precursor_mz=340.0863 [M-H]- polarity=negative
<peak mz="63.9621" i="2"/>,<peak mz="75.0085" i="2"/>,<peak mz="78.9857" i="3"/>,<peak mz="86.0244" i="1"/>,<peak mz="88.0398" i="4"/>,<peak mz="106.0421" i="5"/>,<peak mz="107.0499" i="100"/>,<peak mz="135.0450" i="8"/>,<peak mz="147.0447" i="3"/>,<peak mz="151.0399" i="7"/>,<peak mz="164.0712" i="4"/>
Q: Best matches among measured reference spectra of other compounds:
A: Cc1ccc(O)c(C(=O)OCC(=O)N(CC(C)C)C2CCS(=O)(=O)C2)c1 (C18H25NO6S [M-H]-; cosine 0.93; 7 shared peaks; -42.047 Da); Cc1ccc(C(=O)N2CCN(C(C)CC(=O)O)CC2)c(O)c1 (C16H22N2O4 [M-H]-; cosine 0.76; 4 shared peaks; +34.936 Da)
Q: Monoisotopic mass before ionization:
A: 341.0933
Q: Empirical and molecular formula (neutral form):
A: C15H19NO6S
Q: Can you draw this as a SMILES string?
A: Cc1cccc(C(=O)OCC(=O)N(C)C2CCS(=O)(=O)C2)c1O
Q: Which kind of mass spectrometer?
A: Bruker timsTOF Pro 2
Q: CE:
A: 60 eV
Q: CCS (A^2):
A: 172.8
